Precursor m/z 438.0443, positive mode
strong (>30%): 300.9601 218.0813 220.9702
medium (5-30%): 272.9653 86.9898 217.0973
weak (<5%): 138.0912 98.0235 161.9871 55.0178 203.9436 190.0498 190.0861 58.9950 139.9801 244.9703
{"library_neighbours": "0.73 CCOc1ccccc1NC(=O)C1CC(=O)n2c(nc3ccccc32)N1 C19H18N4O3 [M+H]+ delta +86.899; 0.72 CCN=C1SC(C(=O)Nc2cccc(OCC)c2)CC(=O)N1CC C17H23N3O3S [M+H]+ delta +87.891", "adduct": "[M+H]+", "candidate_formulas": "C19H17Cl2N3O3S (+0.6 ppm), C13H12ClF3N7O3P (-2.2 ppm), C15H9F2N7O5S (+3.7 ppm); 158 CHNOPSFCl formulas within 5 ppm", "formula": "C19H17Cl2N3O3S", "precursor_ion": "C19H18Cl2N3O3S+", "groups": "amide, aniline nitrogen, thioether, benzene ring, aryl chloride", "smiles": "CCOc1ccc(NC(=O)C2CC(=O)N=C(Nc3ccc(Cl)c(Cl)c3)S2)cc1", "instrument": "Orbitrap ID-X", "collision_energy": "NCE 30"}
